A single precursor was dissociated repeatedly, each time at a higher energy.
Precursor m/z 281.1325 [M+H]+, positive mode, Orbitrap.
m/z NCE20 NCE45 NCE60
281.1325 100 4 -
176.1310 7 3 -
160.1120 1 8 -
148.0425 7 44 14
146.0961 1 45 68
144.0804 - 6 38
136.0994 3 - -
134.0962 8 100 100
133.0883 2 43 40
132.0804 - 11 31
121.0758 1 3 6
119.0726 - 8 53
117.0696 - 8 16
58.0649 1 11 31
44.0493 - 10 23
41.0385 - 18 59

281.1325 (C14H21N2O2S+) dominates at low energy and 134.0962 (C9H12N+) at high energy.
{"formula": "C14H20N2O2S", "smiles": "CN1CCN(S(=O)(=O)C2CC2)C(c2ccccc2)C1"}
